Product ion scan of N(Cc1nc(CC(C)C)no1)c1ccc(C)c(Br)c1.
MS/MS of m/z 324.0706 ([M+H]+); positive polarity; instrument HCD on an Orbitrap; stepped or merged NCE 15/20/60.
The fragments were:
big peaks [>30%]	197.9913 [C8H9BrN+]
mid-size peaks [5-30%]	91.0541 [C7H7+] 118.0651 [C8H8N+] 119.0729 [C8H9N+] 127.0863 [C6H11N2O+]
small peaks [<5%]	90.0463 [C7H6+] 99.0915 [C5H11N2+] 168.9650 [C7H6Br+] 171.0558 [C10H7N2O+] 182.1087
